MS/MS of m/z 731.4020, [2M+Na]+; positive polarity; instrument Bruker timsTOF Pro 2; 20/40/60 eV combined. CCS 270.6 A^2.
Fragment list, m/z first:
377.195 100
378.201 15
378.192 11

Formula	C20H26N4O2
